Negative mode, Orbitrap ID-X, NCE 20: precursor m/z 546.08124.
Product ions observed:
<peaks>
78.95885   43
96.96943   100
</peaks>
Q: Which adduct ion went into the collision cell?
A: [M-H]-
Q: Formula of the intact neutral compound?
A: C23H20F2N5O5PS
Q: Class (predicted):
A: Phenylpropanes
Q: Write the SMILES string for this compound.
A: CC(c1nc(-c2ccc(C#N)cc2)cs1)C(Cn1cncn1)(OCOP(=O)(O)O)c1ccc(F)cc1F
Q: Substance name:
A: Fosravuconazole
